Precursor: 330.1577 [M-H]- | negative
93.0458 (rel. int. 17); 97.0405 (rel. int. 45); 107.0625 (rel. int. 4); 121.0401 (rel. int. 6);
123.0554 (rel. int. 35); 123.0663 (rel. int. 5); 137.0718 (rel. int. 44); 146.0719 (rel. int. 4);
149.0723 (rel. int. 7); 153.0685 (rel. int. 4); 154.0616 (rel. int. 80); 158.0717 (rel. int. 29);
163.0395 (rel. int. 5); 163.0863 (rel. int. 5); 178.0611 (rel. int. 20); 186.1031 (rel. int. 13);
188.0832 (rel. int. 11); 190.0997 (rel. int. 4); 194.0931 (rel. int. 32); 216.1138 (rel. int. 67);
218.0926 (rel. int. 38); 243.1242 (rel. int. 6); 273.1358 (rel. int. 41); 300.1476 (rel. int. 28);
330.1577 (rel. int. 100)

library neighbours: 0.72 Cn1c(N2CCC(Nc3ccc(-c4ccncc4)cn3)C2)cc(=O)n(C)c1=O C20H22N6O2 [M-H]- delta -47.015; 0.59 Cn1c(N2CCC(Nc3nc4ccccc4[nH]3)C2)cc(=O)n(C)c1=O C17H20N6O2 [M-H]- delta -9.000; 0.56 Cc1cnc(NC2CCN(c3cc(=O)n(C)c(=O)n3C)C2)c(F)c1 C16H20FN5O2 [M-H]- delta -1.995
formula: C16H21N5O3
precursor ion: C16H20N5O3-
smiles: Cn1c(N2CCC(Nc3ccnc(CO)c3)C2)cc(=O)n(C)c1=O
instrument: Bruker timsTOF Pro 2
collision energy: 40 eV
ccs: 186.1
